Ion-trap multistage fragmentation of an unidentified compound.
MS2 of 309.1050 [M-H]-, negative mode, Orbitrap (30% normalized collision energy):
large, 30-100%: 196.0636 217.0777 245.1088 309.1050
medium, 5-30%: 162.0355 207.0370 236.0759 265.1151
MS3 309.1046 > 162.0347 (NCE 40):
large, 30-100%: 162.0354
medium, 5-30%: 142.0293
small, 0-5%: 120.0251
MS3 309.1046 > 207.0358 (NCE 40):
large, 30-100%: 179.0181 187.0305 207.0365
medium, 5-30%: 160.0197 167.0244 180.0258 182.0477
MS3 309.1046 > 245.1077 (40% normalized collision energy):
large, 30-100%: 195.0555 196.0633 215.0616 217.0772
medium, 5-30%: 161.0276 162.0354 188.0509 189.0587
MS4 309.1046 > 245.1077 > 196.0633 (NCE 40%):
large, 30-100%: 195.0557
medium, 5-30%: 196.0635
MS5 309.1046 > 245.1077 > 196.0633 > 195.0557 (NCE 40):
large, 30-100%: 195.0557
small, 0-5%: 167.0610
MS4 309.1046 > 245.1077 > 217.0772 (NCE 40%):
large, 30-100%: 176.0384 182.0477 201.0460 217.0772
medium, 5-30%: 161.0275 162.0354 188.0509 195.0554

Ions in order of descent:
C15H15F2N2O3- -(CHFO2)-> C14H14FN2O- -(C2H4)-> C12H10FN2O-
- MolecularFormula: C15H16F2N2O3
- SMILES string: CCCNc1c(F)cc2c(=O)c(C(=O)O)cn(CC)c2c1F
